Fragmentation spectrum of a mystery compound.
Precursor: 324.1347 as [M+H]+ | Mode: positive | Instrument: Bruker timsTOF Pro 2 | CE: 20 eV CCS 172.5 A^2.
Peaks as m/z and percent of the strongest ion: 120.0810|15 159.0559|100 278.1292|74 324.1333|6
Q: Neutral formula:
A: C18H17N3O3
Q: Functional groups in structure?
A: carboxylic acid, amide, benzene ring, pyrazole
Q: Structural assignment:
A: Cc1ccc2[nH]nc(C(=O)NC(Cc3ccccc3)C(=O)O)c2c1
